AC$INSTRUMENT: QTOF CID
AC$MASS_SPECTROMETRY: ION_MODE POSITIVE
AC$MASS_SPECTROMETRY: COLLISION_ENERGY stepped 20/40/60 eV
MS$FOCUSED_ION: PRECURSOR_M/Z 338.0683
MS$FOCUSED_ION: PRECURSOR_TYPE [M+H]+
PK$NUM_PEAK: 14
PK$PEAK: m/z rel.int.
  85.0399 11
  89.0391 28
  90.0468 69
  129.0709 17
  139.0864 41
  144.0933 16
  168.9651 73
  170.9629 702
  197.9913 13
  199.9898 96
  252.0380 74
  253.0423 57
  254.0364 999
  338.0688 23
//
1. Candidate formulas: C13H13Cl2N7 (+0.2 ppm), C9H20ClNO8S (+3.6 ppm), C13H14F3NO4S (+4.3 ppm), C8H15ClF3N5O2S (+6.9 ppm); 91 CHNOPSFCl formulas within 10 ppm
2. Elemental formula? C13H14F3NO4S
3. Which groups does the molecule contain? carboxylic acid, sulfonamide, benzene ring, trifluoromethyl
4. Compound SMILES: Cc1ccc(S(=O)(=O)NC2CC(C(=O)O)C2)cc1C(F)(F)F
